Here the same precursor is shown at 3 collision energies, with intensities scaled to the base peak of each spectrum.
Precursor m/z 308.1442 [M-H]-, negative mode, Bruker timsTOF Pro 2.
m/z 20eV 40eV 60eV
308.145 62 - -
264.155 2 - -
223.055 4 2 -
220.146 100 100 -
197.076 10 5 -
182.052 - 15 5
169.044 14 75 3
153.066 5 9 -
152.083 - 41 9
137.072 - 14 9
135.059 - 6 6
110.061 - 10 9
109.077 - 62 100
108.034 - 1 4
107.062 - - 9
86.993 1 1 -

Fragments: 182.052 C8H10N2OS-; 169.044 C7H9N2OS-; 137.072 C7H9N2O-; 109.077 C6H9N2-
Formula: C15H23N3O2S
Smiles: CCCc1cc(O)nc(SC(C)C(=O)NC2CCCC2)n1
